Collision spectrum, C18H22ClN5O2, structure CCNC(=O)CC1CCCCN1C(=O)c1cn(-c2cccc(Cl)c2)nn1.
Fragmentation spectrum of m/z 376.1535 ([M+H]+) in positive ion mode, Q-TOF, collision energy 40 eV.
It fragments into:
strong (> 30 %) at m/z 289.085, 261.080, 233.084, 211.145, 206.013, 180.021, 178.006, 150.011, 84.081.
medium (5–30 %) at m/z 233.048, 226.110, 182.105.
